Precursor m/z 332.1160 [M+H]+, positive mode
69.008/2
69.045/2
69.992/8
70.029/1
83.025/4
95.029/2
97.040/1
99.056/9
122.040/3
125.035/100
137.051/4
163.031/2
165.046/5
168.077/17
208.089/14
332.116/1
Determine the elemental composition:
C15H14FN5O3
Fragment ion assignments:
208.089 C10H11FN3O+, 168.077 C7H10N3O2+, 165.046 C8H6FN2O+, 125.035 C5H5N2O2+, 99.056 C4H7N2O+
Loss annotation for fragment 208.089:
C5H4N2O2
Give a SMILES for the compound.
Cc1cc(NC(=O)NC(C)c2nc(-c3ccc(F)cc3)no2)no1
Instrument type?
Bruker timsTOF Pro 2
Which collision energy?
20/40/60 eV combined
Collision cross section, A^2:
176.3
